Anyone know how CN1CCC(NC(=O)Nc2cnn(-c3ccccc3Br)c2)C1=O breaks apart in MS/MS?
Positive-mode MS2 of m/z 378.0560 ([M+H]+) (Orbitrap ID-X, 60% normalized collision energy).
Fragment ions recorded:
Peak m/z: 44.049; 87.092; 97.076; 98.060; 113.071; 115.086; 130.029; 130.052; 132.068; 145.040; 156.055; 157.063; 158.047; 159.079; 181.960; 185.058; 208.971; 220.971; 263.977
RelativeIntensity: 100; 2; 4; 3; 3; 38; 3; 7; 6; 3; 4; 8; 3; 2; 5; 18; 2; 2; 5
